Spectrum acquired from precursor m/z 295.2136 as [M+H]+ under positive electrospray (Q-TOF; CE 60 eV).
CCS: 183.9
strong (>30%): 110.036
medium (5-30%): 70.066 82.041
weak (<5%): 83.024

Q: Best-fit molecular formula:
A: C15H26N4O2
Q: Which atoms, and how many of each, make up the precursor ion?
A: C15H27N4O2+
Q: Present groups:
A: urea; pyrrolidine; pyrazole
Q: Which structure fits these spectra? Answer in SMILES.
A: CC(C)COC1CCN(C(=O)Nc2cnn(C(C)C)c2)C1
